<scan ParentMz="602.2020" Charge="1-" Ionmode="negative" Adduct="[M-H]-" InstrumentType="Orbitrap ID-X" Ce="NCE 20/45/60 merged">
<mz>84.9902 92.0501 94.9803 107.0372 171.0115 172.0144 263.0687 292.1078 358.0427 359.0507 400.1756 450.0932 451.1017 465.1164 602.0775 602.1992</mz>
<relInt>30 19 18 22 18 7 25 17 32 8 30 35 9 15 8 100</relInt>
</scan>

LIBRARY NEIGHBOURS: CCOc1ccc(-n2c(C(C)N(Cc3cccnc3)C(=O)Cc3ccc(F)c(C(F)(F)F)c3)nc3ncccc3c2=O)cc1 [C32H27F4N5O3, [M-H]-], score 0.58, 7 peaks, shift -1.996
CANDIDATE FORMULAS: C32H28F3N5O4 (-0.1 ppm), C19H38N7O11PS (+0.9 ppm), C17H40F2N7O8PS2 (+1.2 ppm), C19H39Cl2F3N7O5P (+2.2 ppm); 324 CHNOPSFCl formulas within 5 ppm
FORMULA: C32H28F3N5O4
PRECURSOR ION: C32H27F3N5O4-
SMILES: c1(OCC)ccc(-n2c(C(C)N(Cc3cccnc3)C(=O)Cc3ccc(OC(F)(F)F)cc3)nc3ncccc3c2=O)cc1
